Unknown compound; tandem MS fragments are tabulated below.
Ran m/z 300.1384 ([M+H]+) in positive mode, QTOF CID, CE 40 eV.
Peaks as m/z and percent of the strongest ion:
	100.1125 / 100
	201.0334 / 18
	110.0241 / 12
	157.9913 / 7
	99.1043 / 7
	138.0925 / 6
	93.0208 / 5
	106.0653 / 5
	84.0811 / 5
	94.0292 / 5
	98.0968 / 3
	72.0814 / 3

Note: [M+H]+ assumed; M = 300.1384 - 1.0073 = 299.1311 Da.
My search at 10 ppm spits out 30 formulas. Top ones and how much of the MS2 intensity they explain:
C13H19ClFN5 -0.6 ppm, 97%
C11H15F2N7O +1.7 ppm, 96%
C13H21N3O3S +2.5 ppm, 100%
C14H22NO4P +8.3 ppm, 96%
In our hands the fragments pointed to C13H21N3O3S: +2.5 ppm, RDBE 5.
Main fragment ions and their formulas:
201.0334 C7H9N2O3S+, loss of C6H13N
157.9913 C5H4NO3S+, loss of C8H18N2
106.0653 C7H8N+, loss of C6H14N2O3S
100.1125 C6H14N+, loss of C7H8N2O3S
99.1043 C6H13N+, loss of C7H9N2O3S
93.0208 C5H3NO+, loss of C8H19N2O2S
84.0811 C5H10N+, loss of C8H12N2O3S
This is 4-(dimethylsulfamoyl)-N-ethyl-N-(2-methylprop-2-en-1-yl)-1H-pyrrole-2-carboxamide (C13H21N3O3S): C=C(C)CN(CC)C(=O)c1cc(S(=O)(=O)N(C)C)c[nH]1
